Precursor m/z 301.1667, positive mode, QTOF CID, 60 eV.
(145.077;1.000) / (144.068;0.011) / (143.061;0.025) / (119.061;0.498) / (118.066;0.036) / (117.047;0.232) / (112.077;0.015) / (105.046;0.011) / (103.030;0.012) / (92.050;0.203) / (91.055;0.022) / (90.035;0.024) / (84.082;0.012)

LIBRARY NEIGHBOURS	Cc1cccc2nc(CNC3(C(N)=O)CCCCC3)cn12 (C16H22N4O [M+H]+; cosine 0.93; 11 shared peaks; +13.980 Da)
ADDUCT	[M+H]+
FORMULA	C16H20N4O2
PRECURSOR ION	C16H21N4O2+
FRAGMENTS	145.077 C9H9N2+, 119.061 C7H7N2+, 117.047 C7H5N2+, 92.050 C6H6N+
GROUPS	amide; pyridine; imidazole
NAME	N'1-methyl-N1-({5-methylimidazo[1,2-a]pyridin-2-yl}methyl)cyclobutane-1,1-dicarboxamide
SMILES	CNC(=O)C1(C(=O)NCc2cn3c(C)cccc3n2)CCC1
